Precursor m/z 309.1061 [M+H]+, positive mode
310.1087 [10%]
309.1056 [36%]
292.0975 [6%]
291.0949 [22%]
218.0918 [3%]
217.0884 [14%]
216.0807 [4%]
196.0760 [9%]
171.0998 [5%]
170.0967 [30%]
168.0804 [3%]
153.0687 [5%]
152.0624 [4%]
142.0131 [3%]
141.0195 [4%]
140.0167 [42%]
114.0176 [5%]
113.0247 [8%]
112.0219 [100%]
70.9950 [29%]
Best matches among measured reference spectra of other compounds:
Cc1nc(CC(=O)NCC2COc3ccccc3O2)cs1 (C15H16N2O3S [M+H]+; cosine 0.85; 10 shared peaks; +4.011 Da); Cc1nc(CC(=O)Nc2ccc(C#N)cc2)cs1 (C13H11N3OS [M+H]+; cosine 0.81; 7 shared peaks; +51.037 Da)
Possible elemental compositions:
C18H16N2OS (+1.6 ppm), C8H14F2N8OS (+2.9 ppm), C10H15ClF2N6O (+7.9 ppm), C10H13ClN10 (-8.1 ppm); 54 CHNOPSFCl formulas within 10 ppm
Neutral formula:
C18H16N2OS
Deduced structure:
Cc1nc(CC(=O)Nc2ccccc2-c2ccccc2)cs1
Which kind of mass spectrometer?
Bruker timsTOF Pro 2
CE:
20/40/60 eV combined
CCS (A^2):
169.5
